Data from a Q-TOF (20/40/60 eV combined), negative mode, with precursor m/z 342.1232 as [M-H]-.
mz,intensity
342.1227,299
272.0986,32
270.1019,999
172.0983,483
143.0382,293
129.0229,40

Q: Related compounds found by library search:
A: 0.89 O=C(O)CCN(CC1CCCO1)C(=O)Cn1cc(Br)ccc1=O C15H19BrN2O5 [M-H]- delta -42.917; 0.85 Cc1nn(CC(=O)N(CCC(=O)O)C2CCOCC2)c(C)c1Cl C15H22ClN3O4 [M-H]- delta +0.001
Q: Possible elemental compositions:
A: C15H22ClN3O4 (+1.7 ppm), C10H23Cl2N7O2 (+4.2 ppm), C8H18F5N5O4 (+7.5 ppm), C10H20ClF2N7O2 (-8.8 ppm), C11H18ClN9O2 (+9.6 ppm); 58 CHNOPSFCl formulas within 10 ppm
Q: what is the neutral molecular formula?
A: C15H22ClN3O4
Q: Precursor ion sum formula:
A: C15H21ClN3O4-
Q: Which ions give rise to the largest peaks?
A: 270.1019 C12H17ClN3O2-; 172.0983 C8H14NO3-; 143.0382 C6H8ClN2-; 129.0229 C5H6ClN2-
Q: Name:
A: 3-[2-(4-chloro-3,5-dimethyl-1H-pyrazol-1-yl)-N-[(oxolan-2-yl)methyl]acetamido]propanoic acid
Q: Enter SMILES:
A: Cc1nn(CC(=O)N(CCC(=O)O)CC2CCCO2)c(C)c1Cl
